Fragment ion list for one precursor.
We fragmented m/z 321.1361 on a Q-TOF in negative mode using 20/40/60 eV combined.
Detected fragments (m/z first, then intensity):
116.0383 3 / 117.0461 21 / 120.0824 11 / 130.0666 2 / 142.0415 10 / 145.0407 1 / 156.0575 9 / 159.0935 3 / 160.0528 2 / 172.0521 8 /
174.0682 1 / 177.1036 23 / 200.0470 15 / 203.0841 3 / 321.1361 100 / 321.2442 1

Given [M-H]-, one obtains M = 321.1361 + 1.0073 = 322.1434 Da.
Candidates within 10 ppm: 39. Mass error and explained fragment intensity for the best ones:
C18H18N4O2 +1.2 ppm, 100%
C15H19FN4O3 -2.3 ppm, 100%
C15H22N4O2S -9.2 ppm, 100%
Equal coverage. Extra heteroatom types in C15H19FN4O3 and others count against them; C18H18N4O2 stands (+1.2 ppm, RDBE 12).
Major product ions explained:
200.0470 C10H6N3O2-, loss of C8H11N
177.1036 C10H13N2O-, loss of C8H4N2O
172.0521 C9H6N3O-, loss of C9H11NO
156.0575 C9H6N3-, loss of C9H11NO2
142.0415 C8H4N3-, loss of C10H13NO2
120.0824 C8H10N-, loss of C10H7N3O2
117.0461 C7H5N2-, loss of C11H12N2O2
Substructure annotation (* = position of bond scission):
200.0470 *C(=O)CNC(=O)c1ccc2[nH]ncc2c1
177.1036 *NCC(=O)Nc1ccccc1CC
172.0521 *CNC(=O)c1ccc2[nH]ncc2c1
120.0824 *Nc1ccccc1CC
Formula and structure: C18H18N4O2; CCc1ccccc1NC(=O)CNC(=O)c1ccc2[nH]ncc2c1
